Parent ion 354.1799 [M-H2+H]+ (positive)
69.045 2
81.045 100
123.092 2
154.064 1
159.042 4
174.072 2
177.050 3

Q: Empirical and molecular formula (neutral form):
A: C20H25N3O3
Q: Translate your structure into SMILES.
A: CC1Cc2c(C(=O)N3Cc4ccccc4OC(C)(C)C3)n[nH]c2C(C)O1
Q: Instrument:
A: Bruker timsTOF Pro 2
Q: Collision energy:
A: 60 eV
Q: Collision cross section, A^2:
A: 174.4
